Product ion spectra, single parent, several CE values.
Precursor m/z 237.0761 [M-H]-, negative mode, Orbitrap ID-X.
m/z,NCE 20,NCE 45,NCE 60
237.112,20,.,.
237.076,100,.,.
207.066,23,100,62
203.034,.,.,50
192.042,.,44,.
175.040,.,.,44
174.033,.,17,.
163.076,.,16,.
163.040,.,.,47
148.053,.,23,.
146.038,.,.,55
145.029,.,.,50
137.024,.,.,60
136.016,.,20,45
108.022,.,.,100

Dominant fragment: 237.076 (C12H13O5-) at low energy, 108.022 (C6H4O2-) at high energy.
FRAGMENTS: 207.066 C11H11O4-; 203.034 C11H7O4-; 192.042 C10H8O4-; 175.040 C10H7O3-; 174.033 C10H6O3-; 163.076 C10H11O2-; 163.040 C9H7O3-; 148.053 C9H8O2-
FORMULA: C12H14O5
CLASS: Benzenoids / Tetralins
SMILES: C(O)c1c(OC)cc2c(c1O)C(=O)CCC2O
